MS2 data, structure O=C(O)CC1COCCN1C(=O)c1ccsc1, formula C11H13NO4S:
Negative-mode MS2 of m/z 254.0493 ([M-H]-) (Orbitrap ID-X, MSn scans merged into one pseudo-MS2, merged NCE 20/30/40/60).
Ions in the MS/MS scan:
#1 Mz 57.034, rel_int 1.000
#2 Mz 254.049, rel_int 0.386
#3 Mz 82.996, rel_int 0.361
#4 Mz 210.059, rel_int 0.238
#5 Mz 152.017, rel_int 0.050
#6 Mz 56.980, rel_int 0.032
#7 Mz 126.986, rel_int 0.022
#8 Mz 107.991, rel_int 0.022
